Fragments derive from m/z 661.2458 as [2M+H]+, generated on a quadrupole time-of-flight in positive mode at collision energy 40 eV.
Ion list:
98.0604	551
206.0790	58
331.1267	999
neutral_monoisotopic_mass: 330.1191
Identify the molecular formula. C15H17F3N2O3
Fragment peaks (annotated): 331.1267 C15H18F3N2O3+, 206.0790 C9H11F3NO+, 98.0604 C5H8NO+
Please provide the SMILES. Cc1c(NC(=O)C2CCCC(=O)N2)cccc1OCC(F)(F)F
What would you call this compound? (2R)-N-[2-methyl-3-(2,2,2-trifluoroethoxy)phenyl]-6-oxopiperidine-2-carboxamide
